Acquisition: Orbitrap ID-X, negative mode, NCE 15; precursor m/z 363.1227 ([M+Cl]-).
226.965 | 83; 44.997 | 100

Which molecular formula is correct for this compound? C17H20N4O3. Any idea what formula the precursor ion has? C17H20ClN4O3-. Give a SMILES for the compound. COc1ccc(OC)c2c1cc(C(=O)NCCn1ccnc1)n2C.
